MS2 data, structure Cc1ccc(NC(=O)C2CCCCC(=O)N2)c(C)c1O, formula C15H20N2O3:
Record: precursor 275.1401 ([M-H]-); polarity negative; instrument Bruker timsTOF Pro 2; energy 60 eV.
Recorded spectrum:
mass <- c(81.0340, 107.0372, 108.0458, 120.0584, 121.0526, 134.0614, 136.0775, 145.0519, 148.0401, 162.0564, 170.0595, 174.0542)
y <- c(66, 27, 175, 39, 71, 465, 999, 21, 141, 88, 20, 24)
annotation <- c("C5H5O-", "C6H5NO-", "C6H6NO-", "C8H8O-", "C7H7NO-", "C8H8NO-", "C8H10NO-", "C9H7NO-", "C8H6NO2-", "C9H8NO2-", "C11H8NO-", "C10H8NO2-")
Ion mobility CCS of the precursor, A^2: 171.2
